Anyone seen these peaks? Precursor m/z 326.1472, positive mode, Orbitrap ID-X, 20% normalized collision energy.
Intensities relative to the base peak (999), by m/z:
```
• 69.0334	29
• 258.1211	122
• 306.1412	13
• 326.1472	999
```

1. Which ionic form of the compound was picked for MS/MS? [M+H]+
2. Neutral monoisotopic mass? 325.1402
3. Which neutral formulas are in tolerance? C14H15N9O (-0.1 ppm), C16H18F3N3O (-0.8 ppm), C11H24FN5OS2 (-2.2 ppm), C12H25FN3O2PS (+3.1 ppm); 19 CHNOPSFCl formulas within 5 ppm
4. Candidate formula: C16H18F3N3O
5. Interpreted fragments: 258.1211 C12H15F3N3+
6. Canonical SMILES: N1(C(=O)C2CC2)CCC2CN(c3ccc(C(F)(F)F)cn3)CC21
